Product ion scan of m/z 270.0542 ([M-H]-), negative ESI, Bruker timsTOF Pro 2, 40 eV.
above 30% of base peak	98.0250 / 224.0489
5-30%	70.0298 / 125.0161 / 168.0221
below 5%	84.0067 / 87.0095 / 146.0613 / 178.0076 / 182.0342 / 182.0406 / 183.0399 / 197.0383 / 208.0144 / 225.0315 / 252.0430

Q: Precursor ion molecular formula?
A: C12H13ClNO4-
Q: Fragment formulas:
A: 224.0489 C11H11ClNO2-, 168.0221 C8H7ClNO-, 125.0161 C7H6Cl-, 98.0250 C4H4NO2-, 70.0298 C3H4NO-
Q: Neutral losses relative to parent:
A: CH2O2 (formic acid (or H2O + CO)) to 224.0489
Q: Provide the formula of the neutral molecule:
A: C12H14ClNO4
Q: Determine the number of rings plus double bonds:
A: 6
Q: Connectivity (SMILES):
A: OC(=O)C(C)(O)CNC(=O)c1cccc(Cl)c1C
